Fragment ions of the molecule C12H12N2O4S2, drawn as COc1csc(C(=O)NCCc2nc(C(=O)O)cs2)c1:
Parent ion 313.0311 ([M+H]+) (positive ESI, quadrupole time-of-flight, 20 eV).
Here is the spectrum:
Product m/z    rel_int
138.0017       0.46
141.0013       0.27
156.0122       1.00
158.0278       0.13
251.0314       0.11
265.9949       0.08
295.0206       0.09
313.0323       0.13
Collision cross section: 168.9
